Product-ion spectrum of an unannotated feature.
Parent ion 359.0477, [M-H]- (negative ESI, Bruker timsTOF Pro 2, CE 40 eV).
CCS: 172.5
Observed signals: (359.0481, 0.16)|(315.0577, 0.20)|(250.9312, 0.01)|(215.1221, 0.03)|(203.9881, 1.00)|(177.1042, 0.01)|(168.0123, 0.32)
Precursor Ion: C14H16ClN2O5S-
Neutral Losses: CO2 (carbon dioxide) to 315.0577
Formula: C14H17ClN2O5S
Rdbe: 7
Smiles: CNS(=O)(=O)c1ccc(Cl)c(C(=O)N2CCCC(C(=O)O)C2)c1
Name: 1-[2-chloro-5-(methylsulfamoyl)benzoyl]piperidine-3-carboxylic acid
